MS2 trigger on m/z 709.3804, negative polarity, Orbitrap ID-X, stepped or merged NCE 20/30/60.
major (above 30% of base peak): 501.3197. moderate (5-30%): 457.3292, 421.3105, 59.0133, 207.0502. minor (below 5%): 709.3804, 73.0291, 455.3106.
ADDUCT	[M+HCOO]-
FORMULA	C36H56O11
PRECURSOR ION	C37H57O13-
FRAGMENTS	501.3197 C30H45O6-; 421.3105 C29H41O2-; 59.0133 C2H3O2-
CLASS	Prenol lipids / Triterpenoids
NP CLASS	Terpenoids; Triterpenoids; Oleanane triterpenoids
SMILES	CC1(C)CCC2(C(=O)OC3OC(CO)C(O)C(O)C3O)CCC3(C)C(=CCC4C5(C)CC(O)C(O)C(C)(C=O)C5CCC43C)C2C1O
MAIN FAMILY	Gesneriaceae
